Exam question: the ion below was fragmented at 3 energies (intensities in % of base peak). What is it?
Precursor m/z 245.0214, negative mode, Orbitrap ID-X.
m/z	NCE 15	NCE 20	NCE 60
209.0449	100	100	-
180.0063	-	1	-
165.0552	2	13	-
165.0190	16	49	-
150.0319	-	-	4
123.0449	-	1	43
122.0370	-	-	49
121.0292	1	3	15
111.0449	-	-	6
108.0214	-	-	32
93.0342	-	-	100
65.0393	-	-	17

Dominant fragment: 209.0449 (C10H9O5-) at low energy, 93.0342 (C6H5O-) at high energy.
ADDUCT	[M+Cl]-
FRAGMENTS	209.0449 C10H9O5-, 165.0552 C9H9O3-, 165.0190 C8H5O4-, 123.0449 C7H7O2-, 122.0370 C7H6O2-, 121.0292 C7H5O2-, 108.0214 C6H4O2-, 93.0342 C6H5O-
FORMULA	C10H10O5
SMILES	CC1OC(=O)c2c(O)ccc(O)c2C1O
REPORTED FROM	Paraconiothyrium sporulosum
